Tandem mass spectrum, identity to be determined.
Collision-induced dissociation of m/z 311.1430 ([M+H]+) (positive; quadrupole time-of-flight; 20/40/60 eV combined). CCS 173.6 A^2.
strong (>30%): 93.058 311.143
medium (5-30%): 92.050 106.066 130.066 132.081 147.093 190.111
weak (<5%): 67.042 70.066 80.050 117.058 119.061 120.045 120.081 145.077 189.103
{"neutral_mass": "310.1351", "precursor_ion": "C15H23N2O3S+", "fragments": "190.111 C11H14N2O+, 147.093 C9H11N2+, 132.081 C9H10N+, 130.066 C9H8N+, 106.066 C7H8N+, 93.058 C6H7N+, 92.050 C6H6N+, 70.066 C4H8N+", "diagnostic_ions": "70.066 = pyrrolinium (proline/pyrrolidine immonium)", "formula": "C15H22N2O3S", "rdbe": "6", "groups": "amide; sulfone; pyridine; pyrrolidine", "smiles": "CC(C)CS(=O)(=O)CC(=O)N1CCCC1c1ccncc1"}
